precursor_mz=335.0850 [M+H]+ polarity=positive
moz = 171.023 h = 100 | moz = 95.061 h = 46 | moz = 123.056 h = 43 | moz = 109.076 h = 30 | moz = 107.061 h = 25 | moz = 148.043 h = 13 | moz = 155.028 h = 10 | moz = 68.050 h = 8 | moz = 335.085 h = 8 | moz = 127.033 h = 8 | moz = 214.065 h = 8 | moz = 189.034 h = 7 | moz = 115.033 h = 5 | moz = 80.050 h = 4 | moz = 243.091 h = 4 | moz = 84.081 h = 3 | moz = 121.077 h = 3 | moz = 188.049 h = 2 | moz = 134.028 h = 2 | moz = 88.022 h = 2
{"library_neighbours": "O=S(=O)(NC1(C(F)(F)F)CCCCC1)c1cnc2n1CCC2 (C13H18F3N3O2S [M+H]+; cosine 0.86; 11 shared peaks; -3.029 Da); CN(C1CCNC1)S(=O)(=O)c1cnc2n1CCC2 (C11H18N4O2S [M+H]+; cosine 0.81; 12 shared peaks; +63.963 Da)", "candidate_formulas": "C11H10N8O5 (+0.9 ppm), C11H18N4O4S2 (+2.3 ppm), C16H12F6O (-4.5 ppm), C10H13F2N6O3P (+6.7 ppm), C11H21ClFO6P (+8.7 ppm); 99 CHNOPSFCl formulas within 10 ppm", "formula": "C11H18N4O4S2", "smiles": "O=S(=O)(NCCN1CCCS1(=O)=O)c1cnc2n1CCC2", "name": "N-[2-(1,1-dioxo-1lambda6,2-thiazolidin-2-yl)ethyl]-5H,6H,7H-pyrrolo[1,2-a]imidazole-3-sulfonamide", "instrument": "Bruker timsTOF Pro 2", "collision_energy": "40 eV"}
